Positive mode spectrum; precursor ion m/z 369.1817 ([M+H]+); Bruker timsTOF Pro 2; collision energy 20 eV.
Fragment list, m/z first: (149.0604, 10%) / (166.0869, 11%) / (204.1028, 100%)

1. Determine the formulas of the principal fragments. 204.1028 C12H14NO2+; 166.0869 C9H12NO2+; 149.0604 C9H9O2+
2. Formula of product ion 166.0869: C9H12NO2+
3. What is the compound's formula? C21H24N2O4
4. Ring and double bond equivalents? 11
5. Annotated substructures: amide; lactam; benzene ring
6. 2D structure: CCOc1ccccc1C(=O)NC(C)c1ccc2c(c1)OC(CC)C(=O)N2
